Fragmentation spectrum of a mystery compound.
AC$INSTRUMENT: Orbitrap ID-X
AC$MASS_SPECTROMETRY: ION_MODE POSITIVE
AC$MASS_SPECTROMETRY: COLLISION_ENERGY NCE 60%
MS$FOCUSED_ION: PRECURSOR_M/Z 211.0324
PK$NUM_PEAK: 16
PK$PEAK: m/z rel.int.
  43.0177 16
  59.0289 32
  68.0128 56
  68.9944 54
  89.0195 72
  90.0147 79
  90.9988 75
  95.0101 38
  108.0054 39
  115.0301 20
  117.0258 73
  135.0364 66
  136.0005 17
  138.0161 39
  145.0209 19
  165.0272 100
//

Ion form [M+H]+; neutral M computed as 211.0324 - 1.0073 = 210.0251.
Within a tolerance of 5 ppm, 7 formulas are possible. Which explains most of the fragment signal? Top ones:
C6H5F3N2O3 -0.5 ppm, 100%
C11H8ClFO +1.7 ppm, 6%
C7H9F2O3P -2.9 ppm, 37%
C8H9ClF2O2 -3.8 ppm, 25%
C9H4F2N2O2 +5.0 ppm, 64%
Alternative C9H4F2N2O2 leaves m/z 165.0272 unexplained; C6H5F3N2O3 annotates it as C5H4F3N2O+.
Formula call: C6H5F3N2O3 | -0.5 ppm | RDBE 4
Product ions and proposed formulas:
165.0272 C5H4F3N2O+, loss of formic acid (or H2O + CO) (CH2O2)
138.0161 C4H3F3NO+, loss of C2H3NO2
135.0364 C4H5F2N2O+, loss of C2HFO2
117.0258 C4H3F2N2+, loss of C2H3FO3
90.0147 C3H2F2N+, loss of C3H4FNO3
68.9944 CF3+, loss of C5H6N2O3
68.0128 C3H2NO+, loss of C3H4F3NO2
Pieces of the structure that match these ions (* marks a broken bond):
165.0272 *CN1N=C(C(F)(F)F)CC1=O
138.0161 *N=C(CC(*)=O)C(F)(F)F
68.9944 *C(F)(F)F
Top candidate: 2-[5-oxo-3-(trifluoromethyl)-4,5-dihydro-1H-pyrazol-1-yl]acetic acid, C6H5F3N2O3, SMILES N1=C(C(F)(F)F)CC(=O)N1CC(=O)O
